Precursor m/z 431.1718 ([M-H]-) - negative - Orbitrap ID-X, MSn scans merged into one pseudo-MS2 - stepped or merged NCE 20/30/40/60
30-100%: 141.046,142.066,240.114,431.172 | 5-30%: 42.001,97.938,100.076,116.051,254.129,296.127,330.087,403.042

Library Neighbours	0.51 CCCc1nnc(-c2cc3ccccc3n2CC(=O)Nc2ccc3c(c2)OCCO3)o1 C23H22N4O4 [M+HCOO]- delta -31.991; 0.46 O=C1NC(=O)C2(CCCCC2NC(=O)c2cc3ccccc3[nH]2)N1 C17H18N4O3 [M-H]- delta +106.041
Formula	C24H24N4O4
Precursor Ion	C24H23N4O4-
Groups	amide, benzene ring, indole
Smiles	CC(C)Cc1nnc(-c2cc3ccccc3n2CC(=O)NCc2ccc3c(c2)OCO3)o1
